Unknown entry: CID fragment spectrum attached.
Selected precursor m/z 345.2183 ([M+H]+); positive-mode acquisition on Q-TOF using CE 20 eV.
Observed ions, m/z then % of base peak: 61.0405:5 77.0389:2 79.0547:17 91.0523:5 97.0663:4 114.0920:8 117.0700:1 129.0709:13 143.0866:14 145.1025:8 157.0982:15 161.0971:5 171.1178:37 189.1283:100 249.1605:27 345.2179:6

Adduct [M+H]+ -> M = 345.2183 - 1.0073 = 344.2110 Da
The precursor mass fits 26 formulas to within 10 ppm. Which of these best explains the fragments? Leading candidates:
C13H28N8OS +1.0 ppm, 72%
C11H30FN6O3P +2.7 ppm, 78%
C20H28N2O3 +3.0 ppm, 97%
C18H25FN6 -4.2 ppm, 74%
C25H28O -8.7 ppm, 76%
The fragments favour C20H28N2O3 (+3.0 ppm; RDBE 8).
Peak-by-peak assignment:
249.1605 C14H21N2O2+, loss of C6H8O
189.1283 C13H17O+, loss of C7H12N2O2
171.1178 C13H15+, loss of C7H14N2O3
157.0982 C7H13N2O2+, loss of C13H16O
145.1025 C11H13+, loss of C9H16N2O3
143.0866 C11H11+, loss of C9H18N2O3
129.0709 C10H9+, loss of C10H20N2O3
114.0920 C6H12NO+, loss of C14H17NO2
79.0547 C6H7+, loss of C14H22N2O3
Each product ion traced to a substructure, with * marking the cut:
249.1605 *NC(=O)NC(CC1CCOCC1)c1ccccc1
189.1283 *C(CC1CCOCC1)c1ccccc1
157.0982 *NC(=O)NC1C=CC(CO)C1
114.0920 *NC1C=CC(CO)C1
Compound: O=C(NC1C=CC(CO)C1)NC(CC1CCOCC1)c1ccccc1; Formula: C20H28N2O3
